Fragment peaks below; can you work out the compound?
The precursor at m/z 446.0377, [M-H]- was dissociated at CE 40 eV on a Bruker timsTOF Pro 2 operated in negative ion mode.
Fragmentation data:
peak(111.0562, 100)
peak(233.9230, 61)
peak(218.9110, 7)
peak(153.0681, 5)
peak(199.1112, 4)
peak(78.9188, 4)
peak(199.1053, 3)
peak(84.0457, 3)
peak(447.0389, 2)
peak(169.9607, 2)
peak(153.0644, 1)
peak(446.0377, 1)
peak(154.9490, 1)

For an [M-H]- ion, the uncharged species has mass 446.0377 + 1.0073 = 447.0450 Da.
The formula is C16H22BrN3O5S (-3.1 ppm, RDBE 7).
Identify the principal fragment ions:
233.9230 C6H5BrNO2S-, loss of C10H16N2O3
218.9110 C6H4BrO2S-, loss of C10H17N3O3
153.0681 C7H9N2O2-, loss of C9H12BrNO3S
111.0562 C5H7N2O-, loss of C11H14BrNO4S
84.0457 C4H6NO-, loss of C12H15BrN2O4S
78.9188 Br-, loss of C16H21N3O5S; bromide
The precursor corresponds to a C16H22BrN3O5S species with structure S(=O)(=O)(NCCC(=O)N1CCN(C(=O)OCC)CC1)c1ccc(Br)cc1.
